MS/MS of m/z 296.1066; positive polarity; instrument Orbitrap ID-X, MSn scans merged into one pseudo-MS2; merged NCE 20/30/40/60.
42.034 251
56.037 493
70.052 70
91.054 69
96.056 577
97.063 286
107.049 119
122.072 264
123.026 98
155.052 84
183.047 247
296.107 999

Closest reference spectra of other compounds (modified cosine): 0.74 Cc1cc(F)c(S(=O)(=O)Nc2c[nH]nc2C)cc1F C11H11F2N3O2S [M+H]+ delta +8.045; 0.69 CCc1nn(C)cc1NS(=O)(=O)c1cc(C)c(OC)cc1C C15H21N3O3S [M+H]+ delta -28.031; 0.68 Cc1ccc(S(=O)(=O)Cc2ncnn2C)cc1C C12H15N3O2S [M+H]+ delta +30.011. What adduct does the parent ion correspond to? [M+H]+. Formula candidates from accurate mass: C11H11F2N7O (0.0 ppm), C13H17N3O3S (+0.9 ppm), C11H19FNO5P (+2.8 ppm), C16H13F4N (+3.1 ppm), C8H18ClN7OS (+3.8 ppm); 17 CHNOPSFCl formulas within 5 ppm. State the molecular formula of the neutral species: C13H17N3O3S. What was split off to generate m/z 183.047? C4H7N3O. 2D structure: COc1cc(C)c(S(=O)(=O)Nc2cn[nH]c2C)cc1C.
